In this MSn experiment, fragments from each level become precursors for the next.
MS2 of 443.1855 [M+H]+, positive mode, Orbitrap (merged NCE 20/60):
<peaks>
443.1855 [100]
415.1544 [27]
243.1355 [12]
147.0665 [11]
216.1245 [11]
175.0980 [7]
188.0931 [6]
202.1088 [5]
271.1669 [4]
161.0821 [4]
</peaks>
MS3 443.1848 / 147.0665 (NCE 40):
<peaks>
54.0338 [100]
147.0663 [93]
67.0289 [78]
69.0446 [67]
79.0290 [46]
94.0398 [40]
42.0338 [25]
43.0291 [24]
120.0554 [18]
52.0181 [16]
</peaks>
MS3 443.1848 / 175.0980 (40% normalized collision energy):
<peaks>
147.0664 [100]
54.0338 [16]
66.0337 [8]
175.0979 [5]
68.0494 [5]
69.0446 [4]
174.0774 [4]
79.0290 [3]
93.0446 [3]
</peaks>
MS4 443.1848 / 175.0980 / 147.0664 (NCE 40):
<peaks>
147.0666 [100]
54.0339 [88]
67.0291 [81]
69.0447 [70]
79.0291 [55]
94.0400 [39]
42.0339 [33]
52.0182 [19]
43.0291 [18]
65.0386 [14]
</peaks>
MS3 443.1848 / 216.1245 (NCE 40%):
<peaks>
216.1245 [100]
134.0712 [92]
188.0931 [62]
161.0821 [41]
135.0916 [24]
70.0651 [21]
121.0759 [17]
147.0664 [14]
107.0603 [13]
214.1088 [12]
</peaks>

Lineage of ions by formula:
C21H27N6O3S+, minus C14H20N2O3S gives C7H7N4+
C21H27N6O3S+, minus C12H16N2O3S gives C9H11N4+, minus C2H4 gives C7H7N4+
C21H27N6O3S+, minus C10H13NO3S gives C11H14N5+
1. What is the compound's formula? C21H26N6O3S
2. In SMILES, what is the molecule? COc1ccccc1S(=O)(=O)N1CCCN(c2ccc3nnc(C4CCC4)n3n2)CC1
